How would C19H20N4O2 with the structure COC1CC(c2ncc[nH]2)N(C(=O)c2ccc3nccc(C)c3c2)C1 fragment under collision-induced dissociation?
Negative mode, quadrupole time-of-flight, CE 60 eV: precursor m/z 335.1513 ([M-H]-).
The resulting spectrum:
93.0443 (9, C5H5N2-), 105.0458 (100, C6H5N2-), 117.0460 (5, C7H5N2-), 117.0524 (4), 132.0563 (3, C7H6N3-), 235.0876 (3, C15H11N2O-)
